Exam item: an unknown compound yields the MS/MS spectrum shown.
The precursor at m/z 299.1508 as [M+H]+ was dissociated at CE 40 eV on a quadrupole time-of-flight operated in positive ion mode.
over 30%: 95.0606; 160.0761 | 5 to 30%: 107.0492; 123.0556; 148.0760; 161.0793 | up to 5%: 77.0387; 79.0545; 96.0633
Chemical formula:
C16H18N4O2
Translate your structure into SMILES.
C(C(=O)NCCc1nc2c(C)cccc2o1)c1cc(C)[nH]n1
Name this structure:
N-[2-(4-methyl-1,3-benzoxazol-2-yl)ethyl]-2-(5-methyl-1H-pyrazol-3-yl)acetamide
